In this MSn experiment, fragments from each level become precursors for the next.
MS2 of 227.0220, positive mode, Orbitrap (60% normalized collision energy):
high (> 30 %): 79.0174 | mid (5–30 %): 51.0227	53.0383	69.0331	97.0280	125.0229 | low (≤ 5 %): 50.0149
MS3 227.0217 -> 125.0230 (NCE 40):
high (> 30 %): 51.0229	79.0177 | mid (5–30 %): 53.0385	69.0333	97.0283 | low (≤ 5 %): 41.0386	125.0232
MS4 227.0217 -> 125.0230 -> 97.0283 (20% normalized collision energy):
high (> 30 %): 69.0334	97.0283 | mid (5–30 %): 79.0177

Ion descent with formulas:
C9H8ClN2O3+ -(C3H3ClN2)-> C6H5O3+ -(CO)-> C5H5O2+
Adduct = [M+H]+
Formula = C9H7ClN2O3
Smiles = O=C(O)c1ccc(Cn2cc(Cl)cn2)o1
